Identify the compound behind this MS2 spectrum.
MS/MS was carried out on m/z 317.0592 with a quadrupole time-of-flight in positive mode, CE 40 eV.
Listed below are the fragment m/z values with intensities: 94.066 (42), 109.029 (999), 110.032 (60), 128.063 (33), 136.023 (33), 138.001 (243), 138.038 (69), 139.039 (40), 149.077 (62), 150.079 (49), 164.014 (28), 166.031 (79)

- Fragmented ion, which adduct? [M+H-CH3OH]+
- Calc. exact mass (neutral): 348.0780
- Ion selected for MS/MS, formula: C15H13N2O4S+
- Base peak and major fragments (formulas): 166.031 C8H8NOS+; 138.001 C6H4NOS+; 109.029 C6H5O2+
- Calculated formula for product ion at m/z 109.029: C6H5O2+
- Which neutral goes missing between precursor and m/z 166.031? C7H5NO3
- Write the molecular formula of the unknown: C16H16N2O5S
- What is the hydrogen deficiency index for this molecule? 10
- Which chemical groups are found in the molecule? ester, amide, lactam, methoxy, furan, thiophene
- Canonical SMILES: COC(=O)c1ccsc1N1CCC(NC(=O)c2ccoc2C)C1=O
